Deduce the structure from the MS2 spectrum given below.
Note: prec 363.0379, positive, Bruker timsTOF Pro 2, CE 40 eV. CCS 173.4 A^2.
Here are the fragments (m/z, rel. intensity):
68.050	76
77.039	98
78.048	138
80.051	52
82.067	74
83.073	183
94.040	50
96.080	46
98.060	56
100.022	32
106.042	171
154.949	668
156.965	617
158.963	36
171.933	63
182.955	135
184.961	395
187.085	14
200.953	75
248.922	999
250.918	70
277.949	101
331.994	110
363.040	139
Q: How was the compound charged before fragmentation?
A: [M+H]+
Q: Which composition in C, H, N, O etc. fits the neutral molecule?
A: C13H19BrN2O3S
Q: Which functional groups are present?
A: methoxy, secondary amine, sulfonamide, benzene ring, pyrrolidine, aryl bromide
Q: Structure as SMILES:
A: CNCC1CCN(S(=O)(=O)c2cc(Br)ccc2OC)C1
